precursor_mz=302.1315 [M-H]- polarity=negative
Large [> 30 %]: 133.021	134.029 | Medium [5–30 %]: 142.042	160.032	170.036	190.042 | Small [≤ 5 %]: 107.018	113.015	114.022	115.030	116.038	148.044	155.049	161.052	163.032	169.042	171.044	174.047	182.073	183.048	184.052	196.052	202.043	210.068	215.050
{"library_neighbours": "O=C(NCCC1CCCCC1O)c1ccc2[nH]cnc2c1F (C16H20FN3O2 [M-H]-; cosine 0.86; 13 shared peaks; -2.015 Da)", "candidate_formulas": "C16H18FN3O2 (+1.6 ppm), C13H19F2N3O3 (-2.2 ppm), C16H21N3OS (-5.8 ppm), C11H24F2NO4P (-7.7 ppm); 28 CHNOPSFCl formulas within 10 ppm", "formula": "C16H18FN3O2", "groups": "amide; benzene ring; morpholine; imidazole; aryl fluoride", "smiles": "CC1(C2CC2)COCCN1C(=O)c1ccc2[nH]cnc2c1F", "instrument": "Bruker timsTOF Pro 2", "collision_energy": "60 eV", "ccs": "171.4"}
